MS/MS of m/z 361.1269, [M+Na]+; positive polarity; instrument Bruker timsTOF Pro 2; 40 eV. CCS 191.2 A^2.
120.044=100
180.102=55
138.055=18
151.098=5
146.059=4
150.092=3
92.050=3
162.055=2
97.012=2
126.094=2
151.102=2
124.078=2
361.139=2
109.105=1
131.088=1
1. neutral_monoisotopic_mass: 338.1379
2. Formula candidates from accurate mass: C18H18N4O3 (-0.6 ppm), C11H24ClN6O2P (-3.0 ppm), C13H27ClN4S2 (+3.3 ppm), C13H21F3N4OS (-3.4 ppm), C13H24ClFN4OS (+9.9 ppm); 55 CHNOPSFCl formulas within 10 ppm
3. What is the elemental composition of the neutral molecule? C18H18N4O3
4. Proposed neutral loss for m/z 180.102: C8H4N3NaO
5. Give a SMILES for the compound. CC(C)C(NC(=O)c1ccc2c(c1)OCO2)c1nnc2ccccn12
